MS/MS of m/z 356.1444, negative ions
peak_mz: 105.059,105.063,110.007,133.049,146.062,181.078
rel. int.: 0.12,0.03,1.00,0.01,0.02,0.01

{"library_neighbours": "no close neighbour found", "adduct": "[M-H]-", "neutral_mass": "357.1511", "formula": "C19H23N3O2S", "fragments": "110.007 C5H4NS-; 105.059 C7H7N-", "smiles": "c1ccc(NC(=O)CN2CCCC(O)C2)cc1CSc1ccccn1", "name": "2-(3-hydroxypiperidin-1-yl)-N-{3-[(pyridin-2-ylsulfanyl)methyl]phenyl}acetamide", "instrument": "Bruker timsTOF Pro 2", "collision_energy": "60 eV", "ccs": "188.8"}
